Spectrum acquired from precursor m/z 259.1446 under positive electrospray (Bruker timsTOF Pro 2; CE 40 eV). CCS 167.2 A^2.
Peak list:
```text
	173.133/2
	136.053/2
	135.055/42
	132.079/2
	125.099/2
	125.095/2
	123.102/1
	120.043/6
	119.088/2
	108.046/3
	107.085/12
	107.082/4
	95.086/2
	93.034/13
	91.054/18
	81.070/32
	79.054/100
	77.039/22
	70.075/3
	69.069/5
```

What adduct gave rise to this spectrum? [M+H]+. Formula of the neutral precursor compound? C15H18N2O2. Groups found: phenol, benzene ring. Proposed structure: Oc1ccc(-c2noc(CCC3CCCC3)n2)cc1.
